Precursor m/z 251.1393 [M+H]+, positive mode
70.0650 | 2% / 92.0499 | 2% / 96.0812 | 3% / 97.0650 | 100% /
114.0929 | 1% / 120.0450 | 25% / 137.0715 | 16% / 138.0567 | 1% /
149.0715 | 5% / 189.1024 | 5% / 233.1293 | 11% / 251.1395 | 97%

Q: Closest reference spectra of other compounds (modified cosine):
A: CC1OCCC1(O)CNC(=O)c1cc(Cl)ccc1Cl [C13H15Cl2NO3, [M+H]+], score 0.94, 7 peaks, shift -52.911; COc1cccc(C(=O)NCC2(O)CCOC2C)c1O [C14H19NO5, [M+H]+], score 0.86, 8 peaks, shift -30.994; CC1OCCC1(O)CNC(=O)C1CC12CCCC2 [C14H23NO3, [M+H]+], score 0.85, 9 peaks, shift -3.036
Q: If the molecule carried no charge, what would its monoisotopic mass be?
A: 250.1317
Q: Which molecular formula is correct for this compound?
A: C13H18N2O3
Q: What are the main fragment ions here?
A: 233.1293 C13H17N2O2+, 149.0715 C8H9N2O+, 137.0715 C7H9N2O+, 120.0450 C7H6NO+, 97.0650 C6H9O+
Q: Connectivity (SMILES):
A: CC1OCCC1(O)CNC(=O)Cc1cccnc1
Q: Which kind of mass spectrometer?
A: Bruker timsTOF Pro 2
Q: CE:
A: 20 eV
Q: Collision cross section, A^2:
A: 165.9
